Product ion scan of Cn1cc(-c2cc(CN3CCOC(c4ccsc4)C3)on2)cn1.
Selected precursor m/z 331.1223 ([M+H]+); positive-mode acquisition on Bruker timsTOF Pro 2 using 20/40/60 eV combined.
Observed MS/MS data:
- S, over 30%: 182.0639 [C9H12NOS+]	205.1089 [C10H13N4O+]	331.1228 [C16H19N4O2S+]
- M, 5 to 30%: 96.0451 [C5H6NO+]	97.0114 [C5H5S+]	108.0560 [C5H6N3+]	110.0718	111.0267 [C6H7S+]	134.0719 [C7H8N3+]	138.0377 [C7H8NS+]	148.0850	162.0664 [C8H8N3O+]	169.0562	177.1142 [C9H13N4+]	230.0753	233.1041 [C11H13N4O2+]
CCS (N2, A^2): 186.7
